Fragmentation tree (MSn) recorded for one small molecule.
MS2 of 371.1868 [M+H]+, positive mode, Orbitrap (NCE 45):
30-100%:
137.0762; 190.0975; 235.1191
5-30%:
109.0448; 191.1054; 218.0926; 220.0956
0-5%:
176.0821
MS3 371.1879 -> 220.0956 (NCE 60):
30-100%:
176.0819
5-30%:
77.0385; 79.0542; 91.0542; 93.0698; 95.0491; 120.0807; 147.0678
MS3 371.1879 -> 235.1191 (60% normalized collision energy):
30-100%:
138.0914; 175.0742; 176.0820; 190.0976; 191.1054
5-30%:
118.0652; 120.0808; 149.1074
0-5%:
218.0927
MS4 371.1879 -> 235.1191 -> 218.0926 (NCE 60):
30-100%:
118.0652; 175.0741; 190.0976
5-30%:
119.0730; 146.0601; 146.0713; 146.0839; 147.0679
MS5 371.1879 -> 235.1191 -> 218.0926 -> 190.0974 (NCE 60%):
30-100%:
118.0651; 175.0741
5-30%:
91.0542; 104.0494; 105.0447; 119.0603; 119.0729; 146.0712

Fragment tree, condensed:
C20H24FN4O2+ -(C10H12F)-> C10H12N4O2+
C20H24FN4O2+ -(C9H9F)-> C11H15N4O2+ -(H3N)-> C11H12N3O2+ -(CO)-> C10H12N3O+
{"formula": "C20H23FN4O2", "smiles": "Cc1nc2c(c(C)c1CC(=O)NC(C)(C)c1ccc(F)cc1)c(=O)[nH]n2C"}
